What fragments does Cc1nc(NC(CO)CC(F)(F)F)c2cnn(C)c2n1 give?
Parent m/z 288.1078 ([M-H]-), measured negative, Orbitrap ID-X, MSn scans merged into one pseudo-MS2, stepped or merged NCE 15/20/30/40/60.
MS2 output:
strong (>30%): 162.0784
medium (5-30%): 64.0066 65.0144 90.0098 106.0285 121.0519 132.0316 147.0549 156.0442 198.0786 218.0847 228.0891 268.1013 288.1074
weak (<5%): 41.0144 79.0301 147.0677 171.0676 200.0941 248.0952
